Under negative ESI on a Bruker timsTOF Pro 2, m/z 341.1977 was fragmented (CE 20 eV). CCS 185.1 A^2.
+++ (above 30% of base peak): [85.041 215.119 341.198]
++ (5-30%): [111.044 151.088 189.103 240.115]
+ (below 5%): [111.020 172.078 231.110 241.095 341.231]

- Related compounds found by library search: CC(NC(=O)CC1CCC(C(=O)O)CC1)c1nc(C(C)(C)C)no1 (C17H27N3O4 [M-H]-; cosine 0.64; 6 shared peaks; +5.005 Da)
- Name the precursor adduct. [M-H]-
- Monoisotopic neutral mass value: 342.2056
- What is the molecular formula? C19H26N4O2
- Calculate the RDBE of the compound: 9
- Can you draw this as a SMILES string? CC(NC(=O)NC1CC(c2ccccc2)C1)c1nc(C(C)(C)C)no1
